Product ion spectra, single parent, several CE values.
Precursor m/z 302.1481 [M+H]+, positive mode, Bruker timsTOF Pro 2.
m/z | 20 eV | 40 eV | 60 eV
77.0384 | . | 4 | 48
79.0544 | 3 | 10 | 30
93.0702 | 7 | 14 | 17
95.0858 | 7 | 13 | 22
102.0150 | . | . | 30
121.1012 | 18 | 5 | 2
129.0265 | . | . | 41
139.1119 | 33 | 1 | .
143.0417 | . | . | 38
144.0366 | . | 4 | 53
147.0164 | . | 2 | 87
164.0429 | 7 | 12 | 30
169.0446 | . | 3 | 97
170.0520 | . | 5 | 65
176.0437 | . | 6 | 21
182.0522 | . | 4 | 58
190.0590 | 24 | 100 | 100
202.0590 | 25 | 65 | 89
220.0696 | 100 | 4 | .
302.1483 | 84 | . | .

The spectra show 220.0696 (C8H9F3N3O+) as the strongest signal at low energy, with 190.0590 (C7H7F3N3+) taking its place at high energy.
Fragments: 220.0696 C8H9F3N3O+, 202.0590 C8H7F3N3+, 190.0590 C7H7F3N3+, 182.0522 C8H6F2N3+, 176.0437 C6H5F3N3+, 170.0520 C7H6F2N3+, 164.0429 C5H5F3N3+, 147.0164 C5H2F3N2+
Formula: C14H18F3N3O
Smiles: FC(F)(F)c1ccnc(NC2CCOC3(CCCC3)C2)n1
